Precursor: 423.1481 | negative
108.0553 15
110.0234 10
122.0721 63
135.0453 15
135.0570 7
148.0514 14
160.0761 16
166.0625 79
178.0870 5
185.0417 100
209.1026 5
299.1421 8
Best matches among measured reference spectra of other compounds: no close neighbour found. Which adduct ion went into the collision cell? [M+HCOO]-. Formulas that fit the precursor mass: C18H28F2O2S2 (0.0 ppm), C18H20F2N4O3 (-1.2 ppm), C15H30Cl2F2N2S (+6.4 ppm), C12H22F4N4O5 (-7.2 ppm), C13H26ClF3N4OS (+8.2 ppm); 111 CHNOPSFCl formulas within 10 ppm. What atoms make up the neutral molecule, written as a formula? C18H20F2N4O3. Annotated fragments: 185.0417 C9H7F2O2-, 166.0625 C7H8N3O2-, 160.0761 C10H10NO-, 122.0721 C6H8N3-, 108.0553 C5H6N3-. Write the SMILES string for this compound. O=C(Cn1cc(C2CC2)nn1)N1CCOC(c2cccc(OC(F)F)c2)C1. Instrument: Bruker timsTOF Pro 2. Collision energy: 40 eV. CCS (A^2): 190.7.
